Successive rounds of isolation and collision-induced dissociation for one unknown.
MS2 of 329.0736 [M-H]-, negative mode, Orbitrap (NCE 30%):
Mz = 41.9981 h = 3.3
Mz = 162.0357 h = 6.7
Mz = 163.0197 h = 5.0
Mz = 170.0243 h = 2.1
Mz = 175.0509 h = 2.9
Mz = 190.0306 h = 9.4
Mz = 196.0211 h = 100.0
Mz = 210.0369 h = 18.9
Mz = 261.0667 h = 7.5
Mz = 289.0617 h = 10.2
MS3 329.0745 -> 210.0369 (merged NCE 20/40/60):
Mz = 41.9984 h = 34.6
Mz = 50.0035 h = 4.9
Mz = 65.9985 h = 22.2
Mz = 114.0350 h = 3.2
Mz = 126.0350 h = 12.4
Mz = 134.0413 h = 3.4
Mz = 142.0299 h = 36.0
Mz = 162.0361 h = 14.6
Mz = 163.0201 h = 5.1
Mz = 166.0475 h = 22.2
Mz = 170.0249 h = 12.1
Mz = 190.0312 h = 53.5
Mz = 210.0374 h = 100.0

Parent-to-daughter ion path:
C17H11F2N2O3- -(C7H5NO)-> C10H6F2NO2-
Q: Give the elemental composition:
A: C17H12F2N2O3
Q: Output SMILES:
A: C1(=O)N(CC(=O)Nc2ccccc2)C(=O)c2ccccc2C1(F)F
